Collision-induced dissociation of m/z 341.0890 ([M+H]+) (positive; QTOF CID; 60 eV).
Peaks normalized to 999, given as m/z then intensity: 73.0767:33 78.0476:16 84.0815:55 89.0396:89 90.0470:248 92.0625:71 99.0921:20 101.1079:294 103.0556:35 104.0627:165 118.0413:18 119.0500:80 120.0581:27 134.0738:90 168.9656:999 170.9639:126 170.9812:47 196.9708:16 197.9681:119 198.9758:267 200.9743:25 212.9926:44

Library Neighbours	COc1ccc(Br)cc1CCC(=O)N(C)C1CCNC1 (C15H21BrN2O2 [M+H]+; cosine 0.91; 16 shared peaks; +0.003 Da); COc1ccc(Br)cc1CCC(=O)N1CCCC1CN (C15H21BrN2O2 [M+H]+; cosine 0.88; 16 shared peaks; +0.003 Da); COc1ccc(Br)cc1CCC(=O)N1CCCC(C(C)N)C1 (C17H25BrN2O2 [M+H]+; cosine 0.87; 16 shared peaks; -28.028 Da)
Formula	C15H21BrN2O2
Groups	amide; methoxy; secondary amine; benzene ring; aryl bromide
Smiles	c1cc(Br)cc(CCC(=O)N2CCCNCC2)c1OC
